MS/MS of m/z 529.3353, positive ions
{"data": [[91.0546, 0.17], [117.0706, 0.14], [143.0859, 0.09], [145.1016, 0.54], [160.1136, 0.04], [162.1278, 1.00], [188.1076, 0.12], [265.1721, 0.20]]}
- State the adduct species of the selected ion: [2M+H]+
- Formula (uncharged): C15H21FN2O
- Major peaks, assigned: 162.1278 C11H16N+; 145.1016 C11H13+; 91.0546 C7H7+
- List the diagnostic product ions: 91.0546 = benzyl/tropylium
- Resolved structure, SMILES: O=C(NCCCF)N1CCC(Cc2ccccc2)C1
- MS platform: Bruker timsTOF Pro 2
- CE: 60 eV
- Collision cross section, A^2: 229.8
